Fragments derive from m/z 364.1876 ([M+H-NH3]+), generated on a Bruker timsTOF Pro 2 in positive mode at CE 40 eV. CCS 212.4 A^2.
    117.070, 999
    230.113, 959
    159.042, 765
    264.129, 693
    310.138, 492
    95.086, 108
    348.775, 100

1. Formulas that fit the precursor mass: C21H27F3N2O (-1.8 ppm), C21H33ClN2S (+4.1 ppm), C17H31F2N2O3P (+7.5 ppm); 52 CHNOPSFCl formulas within 10 ppm
2. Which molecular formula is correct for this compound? C21H27F3N2O
3. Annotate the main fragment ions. 159.042 C8H6F3+; 117.070 C9H9+; 95.086 C7H11+
4. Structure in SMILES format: NC1CCC2(CC1)CC2C(=O)N1CCC(c2ccc(C(F)(F)F)cc2)CC1
